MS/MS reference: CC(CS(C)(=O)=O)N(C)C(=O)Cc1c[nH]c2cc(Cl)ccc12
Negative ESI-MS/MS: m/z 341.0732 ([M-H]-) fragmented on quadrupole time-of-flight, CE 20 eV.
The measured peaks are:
strong (>30%): 221.049 341.074
medium (5-30%): 78.986 261.081
Ion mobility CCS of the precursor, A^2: 171.5
